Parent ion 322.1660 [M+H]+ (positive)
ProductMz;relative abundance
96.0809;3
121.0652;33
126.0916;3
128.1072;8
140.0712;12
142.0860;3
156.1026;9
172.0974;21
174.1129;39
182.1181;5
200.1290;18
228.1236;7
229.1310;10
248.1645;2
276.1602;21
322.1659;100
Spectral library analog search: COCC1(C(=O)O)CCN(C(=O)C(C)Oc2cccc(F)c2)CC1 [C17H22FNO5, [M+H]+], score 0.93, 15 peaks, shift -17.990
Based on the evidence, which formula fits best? C17H23NO5
Precursor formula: C17H24NO5+
Precursor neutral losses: CH2O2 (formic acid (or H2O + CO)) to 276.1602
Give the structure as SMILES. COCC1(C(=O)O)CCN(C(=O)C(C)Oc2ccccc2)CC1
Instrument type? Bruker timsTOF Pro 2
Energy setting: 20 eV
CCS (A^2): 175.8
